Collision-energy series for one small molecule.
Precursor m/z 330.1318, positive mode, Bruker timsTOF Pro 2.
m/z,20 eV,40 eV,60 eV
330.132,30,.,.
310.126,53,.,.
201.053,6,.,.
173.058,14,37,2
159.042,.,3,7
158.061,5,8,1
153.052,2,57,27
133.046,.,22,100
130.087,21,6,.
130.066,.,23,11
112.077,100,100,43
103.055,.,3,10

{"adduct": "[M+H]+", "fragments": "310.126 C16H18F2NO3+, 173.058 C9H8F3+, 130.087 C6H12NO2+, 112.077 C6H10NO+", "formula": "C16H18F3NO3", "name": "rac-(1R,3S)-3-{3-[2-(trifluoromethyl)phenyl]propanamido}cyclopentane-1-carboxylic acid", "smiles": "O=C(CCc1ccccc1C(F)(F)F)NC1CCC(C(=O)O)C1"}
